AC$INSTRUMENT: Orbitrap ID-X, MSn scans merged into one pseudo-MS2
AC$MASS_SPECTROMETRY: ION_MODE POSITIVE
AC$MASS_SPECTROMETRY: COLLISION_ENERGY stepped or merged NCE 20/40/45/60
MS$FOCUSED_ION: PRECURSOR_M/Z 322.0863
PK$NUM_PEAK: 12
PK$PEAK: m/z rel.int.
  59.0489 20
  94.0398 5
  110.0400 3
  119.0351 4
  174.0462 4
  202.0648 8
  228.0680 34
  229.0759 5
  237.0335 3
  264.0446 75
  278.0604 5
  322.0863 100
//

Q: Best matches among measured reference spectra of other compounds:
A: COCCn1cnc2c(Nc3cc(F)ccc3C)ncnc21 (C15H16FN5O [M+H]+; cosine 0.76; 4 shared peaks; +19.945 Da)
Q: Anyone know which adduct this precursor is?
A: [M+H]+
Q: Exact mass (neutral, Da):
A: 321.0793
Q: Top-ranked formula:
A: C14H13ClFN5O
Q: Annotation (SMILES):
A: COCCn1cnc2c(Nc3ccc(Cl)c(F)c3)ncnc21
